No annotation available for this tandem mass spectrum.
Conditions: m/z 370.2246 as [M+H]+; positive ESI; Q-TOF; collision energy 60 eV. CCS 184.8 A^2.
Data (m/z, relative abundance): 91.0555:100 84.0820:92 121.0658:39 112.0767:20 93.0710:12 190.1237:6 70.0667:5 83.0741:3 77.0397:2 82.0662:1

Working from [M+H]+: M = 370.2246 - 1.0073 = 369.2173 Da.
Considering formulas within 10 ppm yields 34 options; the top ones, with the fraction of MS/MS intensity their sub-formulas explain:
C17H28FN5O3 -0.8 ppm, 100%
C18H32N3O3P -2.2 ppm, 100%
C20H27N5O2 +2.3 ppm, 100%
C19H31NO6 +5.9 ppm, 100%
Both C20H27N5O2 and C19H31NO6 account for the product ions equally. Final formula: C20H27N5O2 (+2.3 ppm, RDBE 10).
Can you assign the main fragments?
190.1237 C12H16NO+, loss of C8H12N4O
121.0658 C8H9O+, loss of C12H19N5O
112.0767 C6H10NO+, loss of C14H18N4O
93.0710 C7H9+, loss of C13H19N5O2
91.0555 C7H7+, loss of C13H21N5O2; benzyl/tropylium
84.0820 C5H10N+, loss of C15H18N4O2
70.0667 C4H8N+, loss of C16H20N4O2; pyrrolinium (proline/pyrrolidine immonium)
Identified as Cc1nc2n(n1)CC(NCc1ccccc1OCC(=O)N1CCCC1)CC2 (molecular formula C20H27N5O2).
Be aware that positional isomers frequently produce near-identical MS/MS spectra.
